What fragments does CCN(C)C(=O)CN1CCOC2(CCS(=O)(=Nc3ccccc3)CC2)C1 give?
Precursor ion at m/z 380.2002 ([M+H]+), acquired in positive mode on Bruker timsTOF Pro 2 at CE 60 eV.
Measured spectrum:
m 5-30%: m/z 79.0546 [C6H7+],108.0812 [C7H10N+],115.0217 [C5H7OS+],138.0920 [C8H12NO+],154.1233 [C9H16NO+]
s >30%: m/z 92.0501 [C6H6N+],96.0814 [C6H10N+],124.0760 [C7H10NO+],126.0918 [C7H12NO+],140.1075 [C8H14NO+],152.1077 [C9H14NO+],202.0908 [C9H16NO2S+]
Ion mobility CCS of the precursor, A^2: 191.6
